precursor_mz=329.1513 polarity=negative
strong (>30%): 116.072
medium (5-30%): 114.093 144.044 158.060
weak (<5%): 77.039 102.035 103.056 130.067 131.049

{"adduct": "[M-H]-", "neutral_mass": "330.1580", "formula": "C18H22N2O4", "precursor_ion": "C18H21N2O4-", "smiles": "CC(C)C(NC(=O)CCCc1ncc(-c2ccccc2)o1)C(=O)O", "name": "3-methyl-2-[4-(5-phenyl-1,3-oxazol-2-yl)butanamido]butanoic acid", "instrument": "Bruker timsTOF Pro 2", "collision_energy": "60 eV", "ccs": "182.0"}
